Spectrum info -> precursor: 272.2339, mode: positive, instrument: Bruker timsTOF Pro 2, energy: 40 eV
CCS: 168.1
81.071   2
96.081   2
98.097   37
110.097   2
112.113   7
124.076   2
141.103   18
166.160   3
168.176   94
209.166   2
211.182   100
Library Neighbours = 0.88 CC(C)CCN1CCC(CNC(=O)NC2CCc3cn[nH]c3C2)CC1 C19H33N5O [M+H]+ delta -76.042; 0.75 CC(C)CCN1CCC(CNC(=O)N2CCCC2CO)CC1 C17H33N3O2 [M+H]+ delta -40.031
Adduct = [M+H]+
Formula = C14H29N3O2
Fragments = 211.182 C12H23N2O+, 168.176 C11H22N+, 141.103 C7H13N2O+, 112.113 C7H14N+, 98.097 C6H12N+
Smiles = CC(C)CCN1CCC(CNC(=O)NCCO)CC1
Name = 3-(2-hydroxyethyl)-1-{[1-(3-methylbutyl)piperidin-4-yl]methyl}urea
